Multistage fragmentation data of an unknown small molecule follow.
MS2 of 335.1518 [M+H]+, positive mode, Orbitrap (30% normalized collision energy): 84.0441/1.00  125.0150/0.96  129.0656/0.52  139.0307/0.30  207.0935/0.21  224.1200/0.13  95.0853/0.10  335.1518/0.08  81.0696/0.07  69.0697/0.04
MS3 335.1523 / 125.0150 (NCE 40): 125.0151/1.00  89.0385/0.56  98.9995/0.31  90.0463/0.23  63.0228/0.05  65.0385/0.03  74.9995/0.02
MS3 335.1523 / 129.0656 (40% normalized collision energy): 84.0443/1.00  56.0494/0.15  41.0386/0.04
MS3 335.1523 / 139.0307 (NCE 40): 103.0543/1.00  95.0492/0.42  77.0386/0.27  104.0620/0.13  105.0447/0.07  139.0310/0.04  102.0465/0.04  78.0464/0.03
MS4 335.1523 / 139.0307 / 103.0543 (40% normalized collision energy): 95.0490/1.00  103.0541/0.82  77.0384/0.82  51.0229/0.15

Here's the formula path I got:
C18H24ClN2O2+, minus C11H18N2O2 gives C7H6Cl+
C18H24ClN2O2+, minus C13H15Cl gives C5H9N2O2+
C18H24ClN2O2+, minus C10H16N2O2 gives C8H8Cl+, minus ClH gives C8H7+
Which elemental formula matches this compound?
C18H23ClN2O2
Predicted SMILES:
O=C1CCC(C(=O)NCC2(c3ccc(Cl)cc3)CCCCC2)N1
